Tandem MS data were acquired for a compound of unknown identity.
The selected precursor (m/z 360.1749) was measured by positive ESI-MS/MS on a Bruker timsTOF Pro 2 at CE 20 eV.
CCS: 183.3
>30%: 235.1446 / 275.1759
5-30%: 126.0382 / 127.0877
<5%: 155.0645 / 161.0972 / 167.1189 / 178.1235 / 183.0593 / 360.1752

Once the [M+H]+ adduct is accounted for, M = 360.1749 - 1.0073 = 359.1676 Da.
Elemental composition C19H25N3O2S (+2.4 ppm, RDBE 9), picked from 64 formulas within 10 ppm.
Diagnostic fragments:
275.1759 C16H23N2O2+, loss of C3H3NS
235.1446 C13H19N2O2+, loss of C6H7NS
161.0972 C11H13O+, loss of C8H13N3OS
127.0877 C6H11N2O+, loss of C13H15NOS
126.0382 C6H8NS+, loss of C13H18N2O2
Note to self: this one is s1ccnc1C(C)(C)NCC(=O)N1CCCC1c1ccc(OC)cc1, C19H25N3O2S.
